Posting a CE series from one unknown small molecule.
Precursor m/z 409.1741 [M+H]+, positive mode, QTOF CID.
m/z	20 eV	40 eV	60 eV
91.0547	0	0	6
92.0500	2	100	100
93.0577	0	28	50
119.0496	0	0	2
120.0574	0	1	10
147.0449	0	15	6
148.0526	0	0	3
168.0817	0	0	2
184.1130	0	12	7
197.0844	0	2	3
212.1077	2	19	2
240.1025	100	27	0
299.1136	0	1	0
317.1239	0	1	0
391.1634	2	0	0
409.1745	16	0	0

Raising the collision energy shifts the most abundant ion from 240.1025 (C15H14NO2+) to 92.0500 (C6H6N+).
FRAGMENTS	240.1025 C15H14NO2+, 93.0577 C6H7N+, 92.0500 C6H6N+
FORMULA	C21H23F3N2O3
SMILES	Cc1cc(C(=O)N2CCCC2C(O)C(F)(F)F)cc(C)c1OCc1cccnc1
